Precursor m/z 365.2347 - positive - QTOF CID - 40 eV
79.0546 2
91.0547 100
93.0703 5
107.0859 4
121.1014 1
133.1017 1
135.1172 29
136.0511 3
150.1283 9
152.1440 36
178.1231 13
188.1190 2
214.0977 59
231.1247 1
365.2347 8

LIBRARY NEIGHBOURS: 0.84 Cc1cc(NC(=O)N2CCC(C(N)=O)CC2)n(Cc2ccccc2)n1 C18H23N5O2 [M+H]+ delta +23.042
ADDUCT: [M+H]+
CANDIDATE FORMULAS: C21H33ClN2O (-2.0 ppm), C22H28N4O (+3.1 ppm), C19H38ClO2P (-6.5 ppm), C15H25FN10 (+7.3 ppm); 28 CHNOPSFCl formulas within 10 ppm
FORMULA: C22H28N4O
SMILES: Cc1cc(NC(=O)N2CC3CC4CC(C3)CC2C4)n(Cc2ccccc2)n1
